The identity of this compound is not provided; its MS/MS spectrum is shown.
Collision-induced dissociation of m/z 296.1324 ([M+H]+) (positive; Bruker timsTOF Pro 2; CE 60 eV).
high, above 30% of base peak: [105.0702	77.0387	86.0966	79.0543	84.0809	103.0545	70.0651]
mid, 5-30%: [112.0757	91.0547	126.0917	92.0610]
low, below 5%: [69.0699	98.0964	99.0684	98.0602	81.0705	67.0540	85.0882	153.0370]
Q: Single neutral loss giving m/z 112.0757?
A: C9H12O2S
Q: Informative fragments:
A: 84.0809 = tetrahydropyridinium (piperidine type), 77.0387 = phenyl
Q: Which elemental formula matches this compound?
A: C15H21NO3S
Q: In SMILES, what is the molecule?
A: Cc1ccc(S(=O)(=O)CC(=O)N2CCCCC2)cc1C
Q: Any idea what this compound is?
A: 2-(3,4-dimethylbenzenesulfonyl)-1-(piperidin-1-yl)ethan-1-one
